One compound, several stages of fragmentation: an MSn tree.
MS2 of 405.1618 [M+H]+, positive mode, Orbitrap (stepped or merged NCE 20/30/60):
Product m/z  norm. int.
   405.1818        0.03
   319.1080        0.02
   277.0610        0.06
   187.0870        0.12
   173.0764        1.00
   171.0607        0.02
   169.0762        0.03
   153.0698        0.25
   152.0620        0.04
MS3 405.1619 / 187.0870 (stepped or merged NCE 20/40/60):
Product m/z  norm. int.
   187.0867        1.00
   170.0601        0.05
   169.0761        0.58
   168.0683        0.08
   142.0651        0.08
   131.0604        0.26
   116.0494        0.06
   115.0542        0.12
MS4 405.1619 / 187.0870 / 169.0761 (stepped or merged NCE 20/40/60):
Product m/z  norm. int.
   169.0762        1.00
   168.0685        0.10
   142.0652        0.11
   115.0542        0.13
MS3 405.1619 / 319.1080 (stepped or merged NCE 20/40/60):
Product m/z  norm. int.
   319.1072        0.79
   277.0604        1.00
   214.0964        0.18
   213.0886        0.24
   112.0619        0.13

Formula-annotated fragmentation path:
C24H22FN2O3+, minus C13H11FO2 gives C11H11N2O+, minus H2O gives C11H9N2+
{"formula": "C24H21FN2O3", "class": "Benzenoids > Naphthalenes", "name": "ONO-AE3-208", "smiles": "c1(C#N)ccc(CCCC(=O)O)c(NC(=O)C(C)c2ccc(F)c3ccccc23)c1"}
